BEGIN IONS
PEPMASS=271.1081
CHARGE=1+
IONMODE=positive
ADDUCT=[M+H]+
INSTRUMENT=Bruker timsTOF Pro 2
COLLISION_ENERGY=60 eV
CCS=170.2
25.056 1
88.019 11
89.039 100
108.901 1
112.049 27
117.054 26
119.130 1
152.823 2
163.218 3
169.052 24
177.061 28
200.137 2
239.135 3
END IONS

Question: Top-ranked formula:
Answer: C15H14N2O3
Question: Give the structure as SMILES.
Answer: COCc1ccc(C(=O)NCc2ccc(C#N)cc2)o1
